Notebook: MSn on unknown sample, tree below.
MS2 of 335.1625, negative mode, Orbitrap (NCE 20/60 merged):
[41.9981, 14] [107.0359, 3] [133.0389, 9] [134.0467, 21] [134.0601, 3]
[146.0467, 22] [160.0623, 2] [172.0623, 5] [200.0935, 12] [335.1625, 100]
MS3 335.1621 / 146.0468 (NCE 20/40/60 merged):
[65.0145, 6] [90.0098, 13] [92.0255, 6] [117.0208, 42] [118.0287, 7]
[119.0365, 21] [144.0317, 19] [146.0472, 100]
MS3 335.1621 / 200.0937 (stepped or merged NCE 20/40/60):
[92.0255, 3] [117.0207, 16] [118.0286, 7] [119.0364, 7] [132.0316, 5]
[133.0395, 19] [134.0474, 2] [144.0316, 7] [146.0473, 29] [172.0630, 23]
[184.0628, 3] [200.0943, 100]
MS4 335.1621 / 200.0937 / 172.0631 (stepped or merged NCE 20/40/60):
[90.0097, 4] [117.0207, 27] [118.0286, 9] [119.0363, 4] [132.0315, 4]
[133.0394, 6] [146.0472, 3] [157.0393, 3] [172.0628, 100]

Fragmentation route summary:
C18H19N6O-, minus C12H15NO gives C6H4N5-
C18H19N6O-, minus C8H9NO gives C10H10N5-, minus C2H4 gives C8H6N5-
Question: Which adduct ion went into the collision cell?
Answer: [M-H]-
Question: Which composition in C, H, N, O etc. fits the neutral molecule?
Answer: C18H20N6O
Question: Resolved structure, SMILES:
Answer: Cc1ccccc1C(=O)NC1CCN(c2ncnc3nc[nH]c23)CC1
